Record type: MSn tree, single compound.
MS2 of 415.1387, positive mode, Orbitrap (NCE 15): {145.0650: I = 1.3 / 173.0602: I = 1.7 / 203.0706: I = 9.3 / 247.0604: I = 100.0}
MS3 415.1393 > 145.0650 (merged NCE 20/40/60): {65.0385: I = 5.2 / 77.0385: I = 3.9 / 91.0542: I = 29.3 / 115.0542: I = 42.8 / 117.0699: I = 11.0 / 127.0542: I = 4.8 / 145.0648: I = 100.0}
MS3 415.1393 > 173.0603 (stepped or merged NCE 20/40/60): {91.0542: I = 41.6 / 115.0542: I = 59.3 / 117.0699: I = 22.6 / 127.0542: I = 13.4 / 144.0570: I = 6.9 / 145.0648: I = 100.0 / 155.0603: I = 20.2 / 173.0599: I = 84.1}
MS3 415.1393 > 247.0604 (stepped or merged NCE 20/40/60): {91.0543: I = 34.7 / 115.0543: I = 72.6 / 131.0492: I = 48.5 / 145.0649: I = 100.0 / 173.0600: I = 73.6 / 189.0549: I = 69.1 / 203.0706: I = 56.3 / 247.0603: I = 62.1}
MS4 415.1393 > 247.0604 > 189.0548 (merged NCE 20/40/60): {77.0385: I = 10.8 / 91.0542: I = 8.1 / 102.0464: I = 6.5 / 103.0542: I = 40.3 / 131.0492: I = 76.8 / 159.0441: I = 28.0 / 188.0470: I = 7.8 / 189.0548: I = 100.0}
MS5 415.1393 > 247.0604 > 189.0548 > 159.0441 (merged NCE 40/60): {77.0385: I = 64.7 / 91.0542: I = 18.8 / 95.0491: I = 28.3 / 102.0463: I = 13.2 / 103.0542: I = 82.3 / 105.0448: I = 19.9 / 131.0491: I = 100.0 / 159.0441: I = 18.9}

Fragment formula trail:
C22H23O8+ -(C12H14O7)-> C10H9O+
C22H23O8+ -(C11H14O6)-> C11H9O2+
C22H23O8+ -(C9H12O3)-> C13H11O5+ -(C2H2O2)-> C11H9O3+ -(CH2O)-> C10H7O2+
{"adduct": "[M+H]+", "formula": "C22H22O8", "smiles": "COc1cc(C2c3cc4c(c(O)c3CC3COC(=O)C32)OCO4)cc(OC)c1OC", "name": "beta-Peltatin"}
